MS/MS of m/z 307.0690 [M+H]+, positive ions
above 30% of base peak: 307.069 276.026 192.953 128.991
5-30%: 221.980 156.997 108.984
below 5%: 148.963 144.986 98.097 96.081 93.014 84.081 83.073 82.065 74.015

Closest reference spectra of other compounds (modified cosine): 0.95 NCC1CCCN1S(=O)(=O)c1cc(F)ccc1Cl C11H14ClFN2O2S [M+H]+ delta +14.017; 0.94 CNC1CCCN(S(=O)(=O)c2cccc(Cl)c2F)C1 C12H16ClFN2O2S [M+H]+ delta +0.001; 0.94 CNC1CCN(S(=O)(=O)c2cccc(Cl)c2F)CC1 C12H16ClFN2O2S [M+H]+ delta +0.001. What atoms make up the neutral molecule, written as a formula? C12H16ClFN2O2S. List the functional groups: secondary amine; sulfonamide; benzene ring; pyrrolidine; aryl fluoride; aryl chloride. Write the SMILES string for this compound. CNCC1CCCN1S(=O)(=O)c1cccc(Cl)c1F. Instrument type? Bruker timsTOF Pro 2. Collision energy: stepped 20/40/60 eV. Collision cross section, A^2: 163.7.
